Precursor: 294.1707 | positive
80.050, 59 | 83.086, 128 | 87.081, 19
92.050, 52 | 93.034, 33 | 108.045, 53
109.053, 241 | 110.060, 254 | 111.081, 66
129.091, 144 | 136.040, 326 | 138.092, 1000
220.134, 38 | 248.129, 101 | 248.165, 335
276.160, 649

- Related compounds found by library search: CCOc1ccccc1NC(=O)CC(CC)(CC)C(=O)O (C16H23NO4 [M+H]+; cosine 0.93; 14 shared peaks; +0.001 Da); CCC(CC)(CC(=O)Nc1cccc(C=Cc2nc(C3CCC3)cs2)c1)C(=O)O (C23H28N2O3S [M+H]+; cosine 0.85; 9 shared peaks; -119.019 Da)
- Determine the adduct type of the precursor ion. [M+H]+
- Which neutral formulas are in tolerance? C13H24FNO5 (-1.5 ppm), C16H23NO4 (+2.4 ppm), C11H24ClN5O2 (+5.4 ppm), C9H20FN7O3 (+7.7 ppm); 15 CHNOPSFCl formulas within 10 ppm
- So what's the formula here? C16H23NO4
- Formula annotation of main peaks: 276.160 C16H22NO3+; 248.165 C15H22NO2+; 138.092 C8H12NO+; 136.040 C7H6NO2+; 129.091 C7H13O2+; 110.060 C6H8NO+; 109.053 C6H7NO+; 83.086 C6H11+
- Inferred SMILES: CCOc1ccccc1NC(=O)CC(C)(C(=O)O)C(C)C
- MS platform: Bruker timsTOF Pro 2
- Which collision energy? stepped 20/40/60 eV
- Collision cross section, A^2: 167.8
